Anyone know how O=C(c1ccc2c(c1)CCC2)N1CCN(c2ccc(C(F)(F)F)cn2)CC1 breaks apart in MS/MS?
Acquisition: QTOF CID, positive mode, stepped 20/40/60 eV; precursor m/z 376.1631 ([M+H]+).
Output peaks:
strong (>30%): 145.0660 [C10H9O+]
medium (5-30%): 117.0702 [C9H9+] 115.0546 [C9H7+] 376.1644 [C20H21F3N3O+]
weak (<5%): 91.0547 [C7H7+]
CCS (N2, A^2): 185.3
